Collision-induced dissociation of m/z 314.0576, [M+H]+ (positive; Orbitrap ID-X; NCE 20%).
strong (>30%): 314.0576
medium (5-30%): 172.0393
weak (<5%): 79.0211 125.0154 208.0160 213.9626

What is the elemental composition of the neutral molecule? C17H12ClNO3. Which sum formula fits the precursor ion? C17H13ClNO3+. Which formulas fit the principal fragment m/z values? 172.0393 C10H6NO2+, 125.0154 C7H6Cl+. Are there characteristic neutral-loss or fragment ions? 125.0154 = chlorobenzyl. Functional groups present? ester; benzene ring; pyridine; aryl chloride. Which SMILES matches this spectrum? O=C(OCc1ccc(Cl)cc1)c1cc(=O)[nH]c2ccccc12. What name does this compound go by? 4-chlorobenzyl 2-hydroxy-4-quinolinecarboxylate.
